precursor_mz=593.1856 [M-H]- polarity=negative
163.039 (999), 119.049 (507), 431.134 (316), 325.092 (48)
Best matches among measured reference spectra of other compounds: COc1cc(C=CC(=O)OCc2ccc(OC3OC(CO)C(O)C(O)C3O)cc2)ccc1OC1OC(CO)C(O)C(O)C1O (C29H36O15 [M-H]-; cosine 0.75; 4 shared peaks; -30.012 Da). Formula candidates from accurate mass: C23H34ClF2N6O6P (-0.9 ppm), C29H35FO10S (-1.0 ppm), C26H35F4N2O5PS (-2.0 ppm), C28H34O14 (-3.3 ppm), C24H37Cl2FN6O4S (-4.9 ppm); 393 CHNOPSFCl formulas within 5 ppm. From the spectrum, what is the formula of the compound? C28H34O14. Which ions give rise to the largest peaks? 431.134 C22H23O9-; 325.092 C15H17O8-; 163.039 C9H7O3-; 119.049 C8H7O-. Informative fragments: 163.039 = coumarate. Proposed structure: O=C(C=Cc1ccc(OC2OC(CO)C(O)C(O)C2O)cc1)OCc1ccc(OC2OC(CO)C(O)C(O)C2O)cc1. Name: Shancigusin I. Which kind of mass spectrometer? Orbitrap ID-X. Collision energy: NCE 15/20/60 merged.
